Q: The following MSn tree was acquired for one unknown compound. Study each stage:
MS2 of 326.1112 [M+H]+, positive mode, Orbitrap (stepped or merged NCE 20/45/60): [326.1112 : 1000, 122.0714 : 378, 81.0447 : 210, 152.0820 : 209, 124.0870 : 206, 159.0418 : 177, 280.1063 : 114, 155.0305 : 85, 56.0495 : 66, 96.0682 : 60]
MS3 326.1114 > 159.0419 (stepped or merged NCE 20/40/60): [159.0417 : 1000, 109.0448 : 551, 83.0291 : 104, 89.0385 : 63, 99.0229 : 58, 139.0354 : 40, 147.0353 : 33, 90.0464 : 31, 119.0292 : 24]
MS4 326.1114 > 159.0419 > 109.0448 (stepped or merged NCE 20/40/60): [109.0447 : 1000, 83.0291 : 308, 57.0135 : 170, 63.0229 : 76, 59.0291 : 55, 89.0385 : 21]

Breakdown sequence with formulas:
C15H15F3N3O2+ -(C7H9N3O2)-> C8H6F3+ -(CF2)-> C7H6F+
{"formula": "C15H14F3N3O2", "smiles": "O=C(C(O)c1cccc(C(F)(F)F)c1)N1CCn2ccnc2C1"}
